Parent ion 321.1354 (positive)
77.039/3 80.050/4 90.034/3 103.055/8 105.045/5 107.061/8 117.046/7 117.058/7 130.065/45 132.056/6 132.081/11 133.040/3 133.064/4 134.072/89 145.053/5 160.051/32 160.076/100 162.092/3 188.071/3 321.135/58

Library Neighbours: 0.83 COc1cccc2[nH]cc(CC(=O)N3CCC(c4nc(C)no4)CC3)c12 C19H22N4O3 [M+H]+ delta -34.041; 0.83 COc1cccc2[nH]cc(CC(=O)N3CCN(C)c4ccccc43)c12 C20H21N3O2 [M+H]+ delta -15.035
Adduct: [M+H]+
Formula: C18H16N4O2
Fragments: 160.076 C10H10NO+, 160.051 C8H6N3O+, 134.072 C7H8N3+, 132.081 C9H10N+, 130.065 C9H8N+
Smiles: COc1cccc2[nH]cc(CC(=O)Nc3cccc4cn[nH]c34)c12
Name: N-(1H-indazol-7-yl)-2-(4-methoxy-1H-indol-3-yl)acetamide
Instrument: Bruker timsTOF Pro 2
Collision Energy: stepped 20/40/60 eV
Ccs: 182.6
